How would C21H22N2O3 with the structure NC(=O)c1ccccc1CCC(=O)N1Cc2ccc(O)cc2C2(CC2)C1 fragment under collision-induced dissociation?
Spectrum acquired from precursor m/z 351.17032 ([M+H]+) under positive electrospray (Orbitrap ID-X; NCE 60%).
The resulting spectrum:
5-30%: m/z 91.05406 [C7H7+],105.06980 [C8H9+],115.05421 [C9H7+],116.06201 [C9H8+],129.06978 [C10H9+],130.06514 [C9H8N+],133.06483 [C9H9O+],141.06992 [C11H9+],146.06004 [C9H8NO+],148.07571 [C9H10NO+],159.04413 [C10H7O2+],169.07623 [C11H9N2+],176.10735 [C11H14NO+],177.05498
>30%: m/z 103.05409 [C8H7+],131.04912 [C9H7O+],131.08551 [C10H11+],144.05701 [C10H8O+],159.08058 [C11H11O+],174.09160 [C11H12NO+]
